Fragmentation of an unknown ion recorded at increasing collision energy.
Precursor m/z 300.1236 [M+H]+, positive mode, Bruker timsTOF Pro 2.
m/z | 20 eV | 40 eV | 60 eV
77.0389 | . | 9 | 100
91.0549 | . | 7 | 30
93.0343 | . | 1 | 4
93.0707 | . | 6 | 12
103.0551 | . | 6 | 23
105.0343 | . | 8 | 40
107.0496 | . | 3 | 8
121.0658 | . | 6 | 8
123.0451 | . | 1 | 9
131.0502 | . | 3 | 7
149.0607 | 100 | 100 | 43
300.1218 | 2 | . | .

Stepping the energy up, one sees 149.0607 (C9H9O2+) lose its lead to 77.0389 (C6H5+).
Q: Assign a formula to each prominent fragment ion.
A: 149.0607 C9H9O2+; 105.0343 C7H5O+; 103.0551 C8H7+; 93.0707 C7H9+; 91.0549 C7H7+; 77.0389 C6H5+
Q: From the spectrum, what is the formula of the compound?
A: C17H17NO4
Q: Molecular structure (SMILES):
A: O=C(O)c1ccc(CNCc2cccc3c2OCCO3)cc1
